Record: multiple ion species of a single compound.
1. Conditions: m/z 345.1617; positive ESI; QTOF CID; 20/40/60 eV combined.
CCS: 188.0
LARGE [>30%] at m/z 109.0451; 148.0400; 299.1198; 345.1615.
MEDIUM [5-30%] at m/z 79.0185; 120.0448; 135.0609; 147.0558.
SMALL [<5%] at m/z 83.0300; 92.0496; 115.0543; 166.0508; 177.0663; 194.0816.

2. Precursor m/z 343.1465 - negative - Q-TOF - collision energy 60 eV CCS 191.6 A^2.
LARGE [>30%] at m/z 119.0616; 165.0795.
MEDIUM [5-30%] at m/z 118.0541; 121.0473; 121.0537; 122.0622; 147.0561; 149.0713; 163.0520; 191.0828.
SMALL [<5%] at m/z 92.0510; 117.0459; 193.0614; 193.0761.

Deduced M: 344.1544 from 345.1617 as [M+H]+; 344.1538 from 343.1465 as [M-H]-.
FORMULA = C19H21FN2O3
FRAGMENTS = from the [M-H]- precursor, 165.0795 C9H11NO2-, 149.0713 C8H9N2O-, 121.0537 C7H7NO-, 119.0616 C7H7N2-, 118.0541 C7H6N2-
SMILES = CCOC(=O)c1[nH]c(C)c(C(=O)N2CC(c3cccc(F)c3)C2)c1C
